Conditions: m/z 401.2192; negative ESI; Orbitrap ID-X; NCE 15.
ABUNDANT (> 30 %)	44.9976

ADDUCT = [M+HCOO]-
CANDIDATE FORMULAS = C16H33FO7 (-0.1 ppm), C20H28N4O2 (-0.6 ppm), C14H34Cl2N6 (-3.4 ppm), C13H25FN10O (+3.7 ppm), C17H29FN4O3 (-3.9 ppm); 17 CHNOPSFCl formulas within 5 ppm
FORMULA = C20H28N4O2
PRECURSOR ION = C21H29N4O4-
CLASS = Furo2,3-dpyrimidines
SMILES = Cc1nc(N2CCCC(C(=O)NC3CCCC3)C2)c2c(C)c(C)oc2n1
NAME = N-CYCLOPENTYL-1-{2,5,6-TRIMETHYLFURO[2,3-D]PYRIMIDIN-4-YL}PIPERIDINE-3-CARBOXAMIDE
